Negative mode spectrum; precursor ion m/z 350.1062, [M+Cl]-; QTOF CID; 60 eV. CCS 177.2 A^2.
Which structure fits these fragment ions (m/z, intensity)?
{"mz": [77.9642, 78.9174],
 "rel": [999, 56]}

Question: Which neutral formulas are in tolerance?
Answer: C12H21N5O3S (+0.9 ppm), C12H19ClFN7 (-2.1 ppm), C10H23FN3O5P (+2.7 ppm), C8H20F2N7O2P (-5.1 ppm), C10H20F3N5OS (+8.7 ppm); 36 CHNOPSFCl formulas within 10 ppm
Question: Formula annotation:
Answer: C12H21N5O3S
Question: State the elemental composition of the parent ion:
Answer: C12H21ClN5O3S-
Question: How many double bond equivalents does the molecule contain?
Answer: 5
Question: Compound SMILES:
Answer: CC1CN(C(=O)CCn2cc(S(N)(=O)=O)cn2)CC(C)N1
